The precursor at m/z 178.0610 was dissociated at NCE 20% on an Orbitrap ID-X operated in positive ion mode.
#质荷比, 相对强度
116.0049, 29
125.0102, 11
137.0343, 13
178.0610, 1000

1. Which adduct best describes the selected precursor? [M+H]+
2. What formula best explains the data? C8H7N3O2
3. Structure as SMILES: c1c(C(=O)O)ccc2nnc(C)n12
